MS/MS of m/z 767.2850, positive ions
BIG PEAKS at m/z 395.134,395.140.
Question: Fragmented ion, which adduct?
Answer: [2M+Na]+
Question: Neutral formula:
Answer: C20H21FN2O4
Question: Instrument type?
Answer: Bruker timsTOF Pro 2
Question: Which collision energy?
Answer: 60 eV
Question: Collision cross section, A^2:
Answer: 268.2
